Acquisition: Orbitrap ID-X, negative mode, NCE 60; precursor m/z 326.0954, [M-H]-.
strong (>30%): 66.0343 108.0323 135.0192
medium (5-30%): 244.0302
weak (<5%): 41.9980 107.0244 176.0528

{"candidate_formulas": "C10H14FN9OS (+0.2 ppm), C10H19F5NO3P (+1.2 ppm), C9H21N5O4S2 (-2.5 ppm), C17H17N3O2S (-4.5 ppm); 31 CHNOPSFCl formulas within 5 ppm", "formula": "C17H17N3O2S", "fragments": "244.0302 C12H8N2O2S-; 135.0192 C6H3N2O2-; 108.0323 C5H4N2O-; 66.0343 C4H4N-", "rdbe": "11", "smiles": "COc1ccc(NC(=O)CC(c2ccsc2)n2cccc2)cn1"}
